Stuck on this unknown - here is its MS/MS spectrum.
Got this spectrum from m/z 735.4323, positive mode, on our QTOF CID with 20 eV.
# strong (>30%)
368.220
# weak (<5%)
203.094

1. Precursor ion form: [2M+H]+
2. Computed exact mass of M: 367.2121
3. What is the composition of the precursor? C38H51N14O2+
4. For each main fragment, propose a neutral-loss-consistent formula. 368.220 C19H26N7O+, 203.094 C10H11N4O+
5. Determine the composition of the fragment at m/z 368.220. C19H26N7O+
6. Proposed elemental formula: C19H25N7O
7. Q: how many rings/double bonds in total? 11
8. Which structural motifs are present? amide; piperidine; pyrazole
9. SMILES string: CCn1cc(C(=O)N2CCC(c3c[nH]nc3C)CC2)c(-c2cnn(C)c2)n1
